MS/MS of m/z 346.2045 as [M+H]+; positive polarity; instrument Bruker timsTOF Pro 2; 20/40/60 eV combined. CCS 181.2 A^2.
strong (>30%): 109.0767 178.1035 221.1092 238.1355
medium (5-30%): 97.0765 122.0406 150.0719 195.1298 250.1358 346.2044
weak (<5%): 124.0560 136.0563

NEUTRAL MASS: 345.1965
PRECURSOR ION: C18H25FN5O+
FORMULA: C18H24FN5O
GROUPS: aniline nitrogen; urea; benzene ring; piperidine; pyrazole; aryl fluoride
SMILES: Cc1n[nH]c(C)c1CNC(=O)NC1CCCN(c2ccccc2F)C1
